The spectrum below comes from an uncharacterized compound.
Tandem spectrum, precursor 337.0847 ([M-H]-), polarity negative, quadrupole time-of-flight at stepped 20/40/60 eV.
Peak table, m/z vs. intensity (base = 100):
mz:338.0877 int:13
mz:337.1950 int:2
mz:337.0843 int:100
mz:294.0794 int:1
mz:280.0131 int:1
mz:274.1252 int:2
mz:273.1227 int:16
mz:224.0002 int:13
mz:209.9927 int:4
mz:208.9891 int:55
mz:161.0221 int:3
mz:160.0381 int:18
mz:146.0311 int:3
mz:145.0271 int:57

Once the [M-H]- adduct is accounted for, M = 337.0847 + 1.0073 = 338.0920 Da.
For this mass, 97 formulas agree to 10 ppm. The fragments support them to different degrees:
C13H17F3N2O3S +2.3 ppm, 90%
C11H14N8O3S +3.0 ppm, 90%
C17H15N4O2P -3.8 ppm, 83%
C11H14N8O3S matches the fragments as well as C13H17F3N2O3S; still, the formula is C13H17F3N2O3S (+2.3 ppm, RDBE 5).
My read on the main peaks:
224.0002 C7H5F3NO2S-, loss of C6H11NO
208.9891 C7H4F3O2S-, loss of C6H12N2O
145.0271 C7H4F3-, loss of C6H12N2O3S
Structure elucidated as CCC(C)C(NS(=O)(=O)c1cccc(C(F)(F)F)c1)C(N)=O; its formula is C13H17F3N2O3S.
